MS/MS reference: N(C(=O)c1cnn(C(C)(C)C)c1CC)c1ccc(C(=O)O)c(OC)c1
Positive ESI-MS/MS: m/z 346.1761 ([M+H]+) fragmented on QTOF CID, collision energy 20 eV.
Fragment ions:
big peaks [>30%]	272.103 [C14H14N3O3+] 290.114 [C14H16N3O4+] 328.166 [C18H22N3O3+]
mid-size peaks [5-30%]	123.056 [C6H7N2O+] 150.056 [C8H8NO2+] 179.118 [C10H15N2O+] 346.176 [C18H24N3O4+]
